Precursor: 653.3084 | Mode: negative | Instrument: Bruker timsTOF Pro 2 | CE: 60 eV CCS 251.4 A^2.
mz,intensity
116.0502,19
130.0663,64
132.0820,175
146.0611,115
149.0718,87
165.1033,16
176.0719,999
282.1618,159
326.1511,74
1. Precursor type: [2M-H]-
2. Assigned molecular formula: C18H21N3O3
3. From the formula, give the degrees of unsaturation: 10
4. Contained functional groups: carboxylic acid; amide; benzene ring; pyrazole
5. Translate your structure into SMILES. Cc1nn(C)c(C)c1CC(=O)N1CC(CC(=O)O)c2ccccc21
